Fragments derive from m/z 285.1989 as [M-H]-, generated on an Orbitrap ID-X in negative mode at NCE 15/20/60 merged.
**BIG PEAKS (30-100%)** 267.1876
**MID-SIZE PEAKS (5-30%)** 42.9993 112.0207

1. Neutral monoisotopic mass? 286.2064
2. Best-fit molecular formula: C13H27BN2O4
3. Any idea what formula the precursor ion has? C13H26BN2O4-
4. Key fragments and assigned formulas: 267.1876 C13H24BN2O3-, 42.9993 BO2-
5. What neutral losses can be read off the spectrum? H2O (water) to 267.1876
6. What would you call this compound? Arginase inhibitor 1
7. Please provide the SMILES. C1CCCN(CCC(N)(CCCCB(O)O)C(=O)O)C1
